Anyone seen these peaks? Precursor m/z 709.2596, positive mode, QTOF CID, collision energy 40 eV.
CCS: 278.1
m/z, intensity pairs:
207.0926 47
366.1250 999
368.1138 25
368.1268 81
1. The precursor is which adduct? [2M+Na]+
2. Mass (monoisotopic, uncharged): 343.1354
3. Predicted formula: C18H21N3O2S
4. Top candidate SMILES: c1cccc2onc(CC(=O)NCCc3nc(C(C)(C)C)cs3)c12
